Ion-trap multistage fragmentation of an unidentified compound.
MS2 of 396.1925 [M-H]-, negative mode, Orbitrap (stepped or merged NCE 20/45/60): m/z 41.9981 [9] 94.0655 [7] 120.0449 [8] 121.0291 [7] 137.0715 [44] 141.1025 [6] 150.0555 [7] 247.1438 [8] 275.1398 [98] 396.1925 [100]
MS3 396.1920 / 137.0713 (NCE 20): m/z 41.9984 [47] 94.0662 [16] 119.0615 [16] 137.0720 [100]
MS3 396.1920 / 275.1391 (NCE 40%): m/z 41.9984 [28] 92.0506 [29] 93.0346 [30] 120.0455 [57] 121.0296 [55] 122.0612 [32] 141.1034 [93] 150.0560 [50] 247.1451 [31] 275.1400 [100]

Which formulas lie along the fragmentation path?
C22H26N3O4-, minus C15H17NO3 gives C7H9N2O-
C22H26N3O4-, minus C7H7NO gives C15H19N2O3-
1. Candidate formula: C22H27N3O4
2. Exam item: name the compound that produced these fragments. N-[(2H-1,3-BENZODIOXOL-5-YL)METHYL]-2-[1-(3,5-DIMETHYL-1H-PYRROLE-2-CARBONYL)PIPERIDIN-4-YL]ACETAMIDE
3. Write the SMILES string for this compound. Cc1cc(C)c(C(=O)N2CCC(CC(=O)NCc3ccc4c(c3)OCO4)CC2)[nH]1
